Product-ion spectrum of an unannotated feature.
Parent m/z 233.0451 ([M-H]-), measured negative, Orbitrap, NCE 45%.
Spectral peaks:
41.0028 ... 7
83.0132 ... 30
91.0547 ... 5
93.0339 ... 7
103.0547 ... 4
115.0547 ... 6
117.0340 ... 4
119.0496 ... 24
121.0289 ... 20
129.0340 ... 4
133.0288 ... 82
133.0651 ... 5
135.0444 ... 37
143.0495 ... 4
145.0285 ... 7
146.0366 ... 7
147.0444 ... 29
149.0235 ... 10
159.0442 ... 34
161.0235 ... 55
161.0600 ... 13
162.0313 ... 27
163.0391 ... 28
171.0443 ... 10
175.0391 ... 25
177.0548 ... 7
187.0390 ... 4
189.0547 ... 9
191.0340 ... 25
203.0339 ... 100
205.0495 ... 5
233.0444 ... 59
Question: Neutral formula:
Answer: C12H10O5
Question: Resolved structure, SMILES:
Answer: CC(=O)c1cc2c(CO)cc(O)cc2oc1=O
Question: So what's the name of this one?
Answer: Armillarisin A
